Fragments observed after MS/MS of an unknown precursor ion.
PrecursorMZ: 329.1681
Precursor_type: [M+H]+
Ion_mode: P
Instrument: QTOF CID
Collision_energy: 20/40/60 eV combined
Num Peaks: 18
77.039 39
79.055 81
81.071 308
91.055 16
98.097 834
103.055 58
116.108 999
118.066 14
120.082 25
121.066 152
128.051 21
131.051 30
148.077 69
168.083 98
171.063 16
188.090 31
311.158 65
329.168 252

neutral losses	H2O (water) to 311.158
formula	C16H22F2N2O3
smiles	O=C(NCCc1ccccc1OC(F)F)NC1CCCCC1O
